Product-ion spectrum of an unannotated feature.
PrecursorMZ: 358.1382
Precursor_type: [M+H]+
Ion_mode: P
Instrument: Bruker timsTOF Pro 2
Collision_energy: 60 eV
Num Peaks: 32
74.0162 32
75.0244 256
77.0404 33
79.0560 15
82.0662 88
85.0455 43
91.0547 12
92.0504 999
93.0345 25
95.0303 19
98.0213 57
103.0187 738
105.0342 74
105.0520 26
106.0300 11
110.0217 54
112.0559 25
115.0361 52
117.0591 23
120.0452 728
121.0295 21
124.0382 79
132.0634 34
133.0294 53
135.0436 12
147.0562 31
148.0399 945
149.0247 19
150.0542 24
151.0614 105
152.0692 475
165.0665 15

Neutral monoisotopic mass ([M+H]+): 358.1382 - 1.0073 = 357.1309 Da
Formula: C16H18F3N3O3, +2.5 ppm, RDBE 8 (one of 76 candidates at 10 ppm).
Fragment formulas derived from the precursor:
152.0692 C6H9F3N+, loss of C10H10N2O3
151.0614 C6H8F3N+, loss of C10H11N2O3
148.0399 C8H6NO2+, loss of C8H13F3N2O
124.0382 C6H6NO2+, loss of C10H13F3N2O
110.0217 C3H3F3N+, loss of C13H16N2O3
98.0213 C2H3F3N+, loss of C14H16N2O3
82.0662 C5H8N+, loss of C11H11F3N2O3
Cleaved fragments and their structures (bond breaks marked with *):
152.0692 *C1CCC(C(F)(F)F)N(*)C1
151.0614 *C1CCC(C(F)(F)F)N(*)C1
148.0399 *C(=O)c1cccc(C(N)=O)c1
Best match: N1-[1-acetyl-6-(trifluoromethyl)piperidin-3-yl]benzene-1,3-dicarboxamide (C16H18F3N3O3), SMILES CC(=O)N1CC(NC(=O)c2cccc(C(N)=O)c2)CCC1C(F)(F)F
